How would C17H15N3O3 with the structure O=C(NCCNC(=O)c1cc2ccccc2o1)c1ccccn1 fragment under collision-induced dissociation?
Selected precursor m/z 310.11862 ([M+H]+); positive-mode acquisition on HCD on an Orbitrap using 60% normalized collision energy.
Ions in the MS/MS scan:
**above 30% of base peak** 145.02810
**5-30%** 89.03823	96.04398	105.04436	124.03893	149.07070	188.07052
**below 5%** 44.04926
